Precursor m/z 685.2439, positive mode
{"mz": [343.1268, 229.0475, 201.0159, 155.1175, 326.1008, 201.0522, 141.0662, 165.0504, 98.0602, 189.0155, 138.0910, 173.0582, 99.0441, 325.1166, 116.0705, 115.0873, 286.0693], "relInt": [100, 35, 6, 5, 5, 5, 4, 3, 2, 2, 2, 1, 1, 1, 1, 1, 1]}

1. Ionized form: [2M+H]+
2. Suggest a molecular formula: C16H17F3N2O3
3. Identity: N-(6-oxopiperidin-3-yl)-2-(prop-2-en-1-yloxy)-5-(trifluoromethyl)benzamide
4. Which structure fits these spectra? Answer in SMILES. C=CCOc1ccc(C(F)(F)F)cc1C(=O)NC1CCC(=O)NC1
5. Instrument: Bruker timsTOF Pro 2
6. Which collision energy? stepped 20/40/60 eV
7. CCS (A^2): 235.8
